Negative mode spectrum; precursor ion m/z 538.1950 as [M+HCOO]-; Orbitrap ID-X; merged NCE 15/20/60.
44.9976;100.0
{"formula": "C26H31N5OS2", "groups": "amide, aniline nitrogen, thioether, benzene ring, piperazine, pyrimidine", "smiles": "CSc1ccc(CNC(=O)CSc2nccc(N3CCN(c4cc(C)ccc4C)CC3)n2)cc1"}
